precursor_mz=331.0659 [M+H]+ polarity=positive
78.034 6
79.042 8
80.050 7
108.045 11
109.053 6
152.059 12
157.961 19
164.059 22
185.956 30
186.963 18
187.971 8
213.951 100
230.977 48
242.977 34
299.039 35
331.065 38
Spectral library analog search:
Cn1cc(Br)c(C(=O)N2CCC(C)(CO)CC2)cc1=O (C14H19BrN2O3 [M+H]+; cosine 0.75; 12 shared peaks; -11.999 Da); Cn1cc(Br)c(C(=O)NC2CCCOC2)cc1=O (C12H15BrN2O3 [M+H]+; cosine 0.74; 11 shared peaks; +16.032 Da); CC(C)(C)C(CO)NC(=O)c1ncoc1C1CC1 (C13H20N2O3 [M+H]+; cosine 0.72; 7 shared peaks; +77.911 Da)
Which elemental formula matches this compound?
C13H19BrN2O3
Which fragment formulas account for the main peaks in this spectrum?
299.039 C12H16BrN2O2+, 230.977 C7H8BrN2O2+, 213.951 C7H5BrNO2+
Can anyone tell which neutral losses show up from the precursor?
CH4O (methanol) to 299.039
Translate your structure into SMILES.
COC(CNC(=O)c1cc(=O)n(C)cc1Br)C(C)C
MS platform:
Bruker timsTOF Pro 2
CE:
20/40/60 eV combined
CCS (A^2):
171.8
